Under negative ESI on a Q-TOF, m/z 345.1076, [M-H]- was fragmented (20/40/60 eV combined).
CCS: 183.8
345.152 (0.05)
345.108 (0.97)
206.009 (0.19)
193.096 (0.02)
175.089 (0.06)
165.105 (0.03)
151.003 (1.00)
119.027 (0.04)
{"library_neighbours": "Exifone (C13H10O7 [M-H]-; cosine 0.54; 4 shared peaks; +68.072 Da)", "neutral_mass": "346.1151", "candidate_formulas": "C18H19FN2O2S (-0.7 ppm), C10H23FN4O4S2 (+1.2 ppm), C10H24ClFN6S2 (-8.0 ppm); 89 CHNOPSFCl formulas within 10 ppm", "formula": "C18H19FN2O2S", "fragments": "206.009 C10H5FNOS-, 151.003 C8H4FS-", "smiles": "O=C(NCc1cc2cc(F)ccc2s1)N1CC2CC3CC2C1C3O"}
